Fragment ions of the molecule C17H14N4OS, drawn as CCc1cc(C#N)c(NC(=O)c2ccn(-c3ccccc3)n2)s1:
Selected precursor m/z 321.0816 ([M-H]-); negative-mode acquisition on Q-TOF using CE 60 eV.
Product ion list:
TALL (> 30 %): 92.0507
MEDIUM (5–30 %): 143.0618 135.0024 117.0461
SHORT (≤ 5 %): 116.0501
CCS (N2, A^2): 183.6
